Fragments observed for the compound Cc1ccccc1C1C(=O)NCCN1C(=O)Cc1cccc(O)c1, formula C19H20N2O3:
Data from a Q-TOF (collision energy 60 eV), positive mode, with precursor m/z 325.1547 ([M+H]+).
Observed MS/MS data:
Mass: 71.0605 77.0386 79.0543 93.0701 99.0554 103.0543 105.0696 107.0493 120.0811
Intensity: 21 32 12 3 21 16 6 100 5
Ion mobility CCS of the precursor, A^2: 177.9
